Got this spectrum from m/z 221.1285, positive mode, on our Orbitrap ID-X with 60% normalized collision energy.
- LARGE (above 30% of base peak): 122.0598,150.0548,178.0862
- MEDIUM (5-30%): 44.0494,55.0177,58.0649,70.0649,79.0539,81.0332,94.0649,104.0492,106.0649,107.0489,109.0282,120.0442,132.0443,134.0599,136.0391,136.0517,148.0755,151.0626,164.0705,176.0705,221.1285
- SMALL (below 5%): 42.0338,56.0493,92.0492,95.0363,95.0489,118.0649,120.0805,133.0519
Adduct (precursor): [M+H]+. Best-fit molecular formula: C12H16N2O2. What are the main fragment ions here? 178.0862 C10H12NO2+, 164.0705 C9H10NO2+, 150.0548 C8H8NO2+, 134.0599 C8H8NO+, 122.0598 C7H8NO+, 120.0442 C7H6NO+, 109.0282 C6H5O2+, 106.0649 C7H8N+. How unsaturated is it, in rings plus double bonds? 6. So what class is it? Organoheterocyclic compounds > Diazinanes > Piperazines. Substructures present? secondary amine; aniline nitrogen; benzene ring; piperazine. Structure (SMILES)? c1cc2c(c(N3CCNCC3)c1)OCCO2. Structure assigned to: Eltoprazine.
